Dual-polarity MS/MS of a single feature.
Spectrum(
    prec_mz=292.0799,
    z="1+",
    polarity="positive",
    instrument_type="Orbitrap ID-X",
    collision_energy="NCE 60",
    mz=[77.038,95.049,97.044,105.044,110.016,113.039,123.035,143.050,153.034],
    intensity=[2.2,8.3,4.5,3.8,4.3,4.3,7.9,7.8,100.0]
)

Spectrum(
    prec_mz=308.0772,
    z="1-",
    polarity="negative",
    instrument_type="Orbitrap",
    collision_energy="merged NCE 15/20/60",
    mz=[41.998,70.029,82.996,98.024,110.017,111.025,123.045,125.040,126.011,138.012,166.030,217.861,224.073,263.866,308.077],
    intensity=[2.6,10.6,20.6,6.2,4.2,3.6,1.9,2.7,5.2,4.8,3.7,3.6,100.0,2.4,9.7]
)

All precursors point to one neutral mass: 309.0832 from 292.0799 as [M+H-H2O]+; 309.0845 from 308.0772 as [M-H]-.
Formula	C15H16FNO3S
Fragments	from the [M+H-H2O]+ precursor, 153.034 C8H6FO2+, 113.039 C6H6FO+, 110.016 C6H3FO+, 97.044 C6H6F+
Smiles	COc1ccc(C(=O)NCC(C)(O)c2cccs2)cc1F
